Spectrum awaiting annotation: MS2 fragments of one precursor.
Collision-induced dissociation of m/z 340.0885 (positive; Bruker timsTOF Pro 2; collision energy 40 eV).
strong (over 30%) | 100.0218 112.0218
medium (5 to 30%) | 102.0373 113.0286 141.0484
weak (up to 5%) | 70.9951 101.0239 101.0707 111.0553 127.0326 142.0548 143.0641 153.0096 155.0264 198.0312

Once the [M+H]+ adduct is accounted for, M = 340.0885 - 1.0073 = 339.0812 Da.
Formula: C15H18ClN3O2S, +1.2 ppm, RDBE 8 (one of 89 candidates at 10 ppm).
Proposed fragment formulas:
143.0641 C6H11N2S+, loss of C9H8ClNO2
141.0484 C6H9N2S+, loss of C9H10ClNO2
112.0218 C5H6NS+, loss of C10H13ClN2O2
101.0707 C4H9N2O+, loss of C11H10ClNOS
100.0218 C4H6NS+, loss of C11H13ClN2O2
Product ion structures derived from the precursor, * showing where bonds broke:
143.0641 *N(C)Cc1cnc(C)s1
141.0484 *N(C)Cc1cnc(C)s1
112.0218 *Cc1cnc(C)s1
100.0218 *c1cnc(C)s1
Output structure C(c1cnc(C)s1)N(C)C(=O)NCCOc1ccc(Cl)cc1, formula C15H18ClN3O2S.
